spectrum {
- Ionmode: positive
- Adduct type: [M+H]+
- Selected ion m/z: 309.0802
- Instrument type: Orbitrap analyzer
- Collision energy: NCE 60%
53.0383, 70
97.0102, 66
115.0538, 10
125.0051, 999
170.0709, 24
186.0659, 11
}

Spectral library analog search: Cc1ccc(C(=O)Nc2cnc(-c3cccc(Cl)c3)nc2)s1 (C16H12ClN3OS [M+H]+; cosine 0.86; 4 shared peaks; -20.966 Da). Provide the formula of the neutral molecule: C16H12N4OS. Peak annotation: 97.0102 C5H5S+. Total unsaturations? 13. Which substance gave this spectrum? 5-(5-METHYLTHIOPHEN-2-YL)-3-[3-(1H-PYRAZOL-5-YL)PHENYL]-1,2,4-OXADIAZOLE. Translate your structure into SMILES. Cc1ccc(-c2nc(-c3cccc(-c4ccn[nH]4)c3)no2)s1.
